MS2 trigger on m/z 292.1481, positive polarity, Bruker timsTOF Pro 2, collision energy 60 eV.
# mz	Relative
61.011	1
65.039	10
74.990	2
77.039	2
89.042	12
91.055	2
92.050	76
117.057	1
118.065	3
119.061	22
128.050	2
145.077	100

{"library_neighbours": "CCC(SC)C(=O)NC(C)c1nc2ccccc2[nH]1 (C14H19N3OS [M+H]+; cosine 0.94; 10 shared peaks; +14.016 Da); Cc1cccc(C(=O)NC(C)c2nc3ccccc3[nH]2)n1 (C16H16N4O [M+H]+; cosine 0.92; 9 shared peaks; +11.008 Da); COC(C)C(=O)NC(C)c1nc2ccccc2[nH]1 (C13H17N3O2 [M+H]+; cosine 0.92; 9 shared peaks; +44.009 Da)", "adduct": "[M+H]+", "formula": "C15H21N3OS", "diagnostic_ions": "77.039 = phenyl", "smiles": "CCC(CC(=O)NC(C)c1nc2ccccc2[nH]1)SC", "name": "N-[(1S)-1-(1H-1,3-benzodiazol-2-yl)ethyl]-3-(methylsulfanyl)pentanamide"}
